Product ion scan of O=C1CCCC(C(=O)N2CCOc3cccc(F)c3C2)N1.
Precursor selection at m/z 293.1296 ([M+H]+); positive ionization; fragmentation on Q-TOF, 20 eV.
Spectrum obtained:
MINOR (up to 5%): 72.044 [C3H6NO+], 167.082, 222.092 [C12H13FNO2+] | MODERATE (5 to 30%): 169.098, 265.135 [C14H18FN2O2+] | MAJOR (over 30%): 98.060 [C5H8NO+], 168.082 [C9H11FNO+], 293.130 [C15H18FN2O3+]
